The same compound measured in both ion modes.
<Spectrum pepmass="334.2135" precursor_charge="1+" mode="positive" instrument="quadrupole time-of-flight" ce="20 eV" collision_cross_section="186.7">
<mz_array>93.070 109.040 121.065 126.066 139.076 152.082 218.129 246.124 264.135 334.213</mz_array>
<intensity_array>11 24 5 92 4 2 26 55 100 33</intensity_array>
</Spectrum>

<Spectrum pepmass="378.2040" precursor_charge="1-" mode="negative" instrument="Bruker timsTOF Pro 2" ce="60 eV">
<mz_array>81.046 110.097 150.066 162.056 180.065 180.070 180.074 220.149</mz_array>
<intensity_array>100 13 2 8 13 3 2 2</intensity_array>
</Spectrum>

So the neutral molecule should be 333.2062 from 334.2135 as [M+H]+; 333.2058 from 378.2040 as [M+HCOO]-.
Question: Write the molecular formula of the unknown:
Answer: C18H27N3O3
Question: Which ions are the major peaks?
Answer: from the [M+HCOO]- precursor, 180.065 C9H10NO3-; 162.056 C9H8NO2-; 110.097 C7H12N-; 81.046 C4H5N2-
Question: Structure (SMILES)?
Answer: CCC(CC)n1nc(C)cc1C(=O)NC1CC2CC(C(=O)O)CC21
